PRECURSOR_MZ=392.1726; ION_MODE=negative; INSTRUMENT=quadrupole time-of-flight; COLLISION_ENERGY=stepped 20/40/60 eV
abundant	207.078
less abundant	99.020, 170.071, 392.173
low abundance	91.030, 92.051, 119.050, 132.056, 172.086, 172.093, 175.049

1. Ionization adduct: [M-H]-
2. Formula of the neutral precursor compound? C21H23N5O3
3. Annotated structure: COc1ccccc1C(=O)NCC(=O)N1CCCC(c2nnc3ccccn23)C1
